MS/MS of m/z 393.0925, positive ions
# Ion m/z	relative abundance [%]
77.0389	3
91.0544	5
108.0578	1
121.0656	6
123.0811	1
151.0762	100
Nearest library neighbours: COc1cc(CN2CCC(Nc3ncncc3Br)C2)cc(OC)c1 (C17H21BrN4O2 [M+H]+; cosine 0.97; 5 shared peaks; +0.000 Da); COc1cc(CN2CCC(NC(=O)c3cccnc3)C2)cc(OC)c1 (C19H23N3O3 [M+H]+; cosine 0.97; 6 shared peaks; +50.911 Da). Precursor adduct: [M+H]+. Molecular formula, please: C17H21BrN4O2. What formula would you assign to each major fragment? 151.0762 C9H11O2+, 121.0656 C8H9O+, 91.0544 C7H7+. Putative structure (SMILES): COc1cc(CN2CCC(Nc3ncc(Br)cn3)C2)cc(OC)c1. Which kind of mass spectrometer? Bruker timsTOF Pro 2. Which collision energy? 40 eV. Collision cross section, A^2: 181.7.
